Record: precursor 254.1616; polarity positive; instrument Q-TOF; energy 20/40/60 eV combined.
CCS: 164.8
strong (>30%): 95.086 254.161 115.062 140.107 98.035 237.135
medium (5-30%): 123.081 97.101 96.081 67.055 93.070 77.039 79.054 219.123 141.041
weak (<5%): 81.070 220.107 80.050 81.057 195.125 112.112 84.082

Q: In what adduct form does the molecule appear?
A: [M+H]+
Q: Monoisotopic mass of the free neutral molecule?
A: 253.1539
Q: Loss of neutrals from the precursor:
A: H3N (ammonia) to 237.135
Q: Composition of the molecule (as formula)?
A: C11H19N5O2
Q: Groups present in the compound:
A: amide, primary amine
Q: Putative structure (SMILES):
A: CC1(N)CCCCC1C(=O)NCc1n[nH]c(=O)[nH]1
